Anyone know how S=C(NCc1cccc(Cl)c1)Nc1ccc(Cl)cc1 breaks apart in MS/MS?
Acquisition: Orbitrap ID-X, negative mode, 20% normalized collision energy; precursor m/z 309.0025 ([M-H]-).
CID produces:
strong (>30%): 126.0110 181.9830
medium (5-30%): 275.0143 309.0020
weak (<5%): 135.9954
